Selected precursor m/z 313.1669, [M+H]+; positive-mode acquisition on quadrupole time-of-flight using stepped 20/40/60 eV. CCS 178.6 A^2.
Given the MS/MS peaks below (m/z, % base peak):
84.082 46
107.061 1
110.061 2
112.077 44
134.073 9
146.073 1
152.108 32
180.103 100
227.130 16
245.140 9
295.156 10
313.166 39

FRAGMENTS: 227.130 C13H15N4+; 180.103 C10H14NO2+; 152.108 C9H14NO+; 112.077 C6H10NO+; 84.082 C5H10N+
DIAGNOSTIC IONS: 84.082 = tetrahydropyridinium (piperidine type)
FORMULA: C17H20N4O2
RDBE: 10
SMILES: O=C(Nc1ccc2[nH]ncc2c1)C1CCCN(C(=O)C2CC2)C1
